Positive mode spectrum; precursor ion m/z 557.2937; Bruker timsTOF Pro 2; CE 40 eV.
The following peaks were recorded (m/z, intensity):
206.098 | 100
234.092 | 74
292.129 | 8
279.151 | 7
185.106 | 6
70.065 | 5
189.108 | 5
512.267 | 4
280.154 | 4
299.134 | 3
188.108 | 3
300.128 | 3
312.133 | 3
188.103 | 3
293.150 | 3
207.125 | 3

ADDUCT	[2M+H]+
FORMULA	C15H19FN2O2
PRECURSOR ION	C30H39F2N4O4+
FRAGMENTS	279.151 C15H20FN2O2+, 234.092 C13H13FNO2+, 206.098 C12H13FNO+
SMILES	CN(C)C(=O)C1CCCN1C(=O)Cc1ccccc1F
